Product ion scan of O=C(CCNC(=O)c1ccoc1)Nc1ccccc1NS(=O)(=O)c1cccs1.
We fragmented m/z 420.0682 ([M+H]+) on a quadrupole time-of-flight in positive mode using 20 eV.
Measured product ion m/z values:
95.0134 | 5 = C5H3O2+
124.0403 | 8 = C6H6NO2+
166.0510 | 100 = C8H8NO3+
255.0263 | 6
420.0687 | 2 = C18H18N3O5S2+
